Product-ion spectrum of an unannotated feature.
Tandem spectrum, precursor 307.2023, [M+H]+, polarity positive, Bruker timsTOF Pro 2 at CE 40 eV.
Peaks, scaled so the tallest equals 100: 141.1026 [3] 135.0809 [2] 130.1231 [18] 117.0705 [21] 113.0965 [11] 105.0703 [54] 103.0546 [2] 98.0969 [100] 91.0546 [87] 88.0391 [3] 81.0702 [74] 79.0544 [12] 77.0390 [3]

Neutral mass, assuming [M+H]+: 307.2023 - 1.0073 = 306.1950 Da.
Entry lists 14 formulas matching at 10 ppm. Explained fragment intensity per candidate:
C10H26N8OS 0.0 ppm, 56%
C17H26N2O3 +2.2 ppm, 99%
C11H27N6O2P +5.6 ppm, 56%
C15H23FN6 -5.9 ppm, 91%
C10H23FN8O2 +7.3 ppm, 56%
best_formula=C17H26N2O3 ppm_error=+2.2 rdbe=6
Taking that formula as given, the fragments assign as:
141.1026 C7H13N2O+, loss of C10H14O2
130.1231 C7H16NO+, loss of C10H11NO2
117.0705 C9H9+, loss of C8H18N2O3
113.0965 C7H13O+, loss of C10H14N2O2
105.0703 C8H9+, loss of C9H18N2O3
98.0969 C6H12N+, loss of C11H15NO3
91.0546 C7H7+, loss of C10H20N2O3; benzyl/tropylium
81.0702 C6H9+, loss of C11H18N2O3
79.0544 C6H7+, loss of C11H20N2O3
The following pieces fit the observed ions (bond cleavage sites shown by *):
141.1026 *NC(=O)NC1CCCCC1*
130.1231 *NC1CCCCC1OC
117.0705 *CCC(*)c1ccccc1
113.0965 *C1CCCCC1OC
Matched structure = 1-[(1R)-3-hydroxy-1-phenylpropyl]-3-(2-methoxycyclohexyl)urea, C17H26N2O3, COC1CCCCC1NC(=O)NC(CCO)c1ccccc1
